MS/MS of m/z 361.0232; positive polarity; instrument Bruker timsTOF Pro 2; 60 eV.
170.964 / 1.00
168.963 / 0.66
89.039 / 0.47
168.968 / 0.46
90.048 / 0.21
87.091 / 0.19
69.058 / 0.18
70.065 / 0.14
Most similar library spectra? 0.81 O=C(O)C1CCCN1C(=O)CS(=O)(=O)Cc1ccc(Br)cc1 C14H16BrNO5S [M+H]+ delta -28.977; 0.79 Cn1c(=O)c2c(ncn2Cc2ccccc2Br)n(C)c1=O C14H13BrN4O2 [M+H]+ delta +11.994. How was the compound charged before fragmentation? [M+H]+. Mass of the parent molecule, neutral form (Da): 360.0143. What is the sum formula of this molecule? C13H17BrN2O3S. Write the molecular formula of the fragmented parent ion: C13H18BrN2O3S+. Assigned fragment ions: 168.963 C7H6Br+, 89.039 C7H5+, 87.091 C4H11N2+, 70.065 C4H8N+, 69.058 C4H7N+. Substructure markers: 70.065 = pyrrolinium (proline/pyrrolidine immonium). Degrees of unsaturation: 6. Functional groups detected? amide; sulfone; primary amine; benzene ring; pyrrolidine; aryl bromide. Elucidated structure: NC1CCN(C(=O)CS(=O)(=O)Cc2cccc(Br)c2)C1.
